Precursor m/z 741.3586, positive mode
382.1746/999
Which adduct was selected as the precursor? [2M+Na]+
What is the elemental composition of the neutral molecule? C19H25N3O4
What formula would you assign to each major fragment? 382.1746 C19H25N3NaO4+
Which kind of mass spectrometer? Bruker timsTOF Pro 2
Energy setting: 40 eV
CCS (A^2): 268.4
